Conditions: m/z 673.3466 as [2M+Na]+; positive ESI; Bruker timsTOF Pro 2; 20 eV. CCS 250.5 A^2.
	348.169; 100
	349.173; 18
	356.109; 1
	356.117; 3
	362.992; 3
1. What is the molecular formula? C19H23N3O2
2. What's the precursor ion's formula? C38H46N6NaO4+
3. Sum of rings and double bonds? 10
